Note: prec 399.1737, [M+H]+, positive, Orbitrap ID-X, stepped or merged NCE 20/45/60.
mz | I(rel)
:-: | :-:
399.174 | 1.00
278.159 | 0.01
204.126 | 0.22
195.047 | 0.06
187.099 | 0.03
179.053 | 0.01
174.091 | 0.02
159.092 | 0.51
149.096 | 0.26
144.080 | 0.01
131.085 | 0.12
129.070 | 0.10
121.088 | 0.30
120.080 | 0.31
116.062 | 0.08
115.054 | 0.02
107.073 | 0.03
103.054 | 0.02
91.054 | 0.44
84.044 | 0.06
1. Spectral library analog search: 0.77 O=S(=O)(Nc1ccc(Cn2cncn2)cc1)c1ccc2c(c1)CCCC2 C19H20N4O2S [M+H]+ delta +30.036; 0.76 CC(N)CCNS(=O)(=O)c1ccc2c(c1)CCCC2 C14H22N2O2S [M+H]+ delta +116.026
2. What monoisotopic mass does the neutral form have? 398.1664
3. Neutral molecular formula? C22H26N2O3S
4. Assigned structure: Cc1ccc(N2CC(CNS(=O)(=O)c3ccc4c(c3)CCCC4)CC2=O)cc1
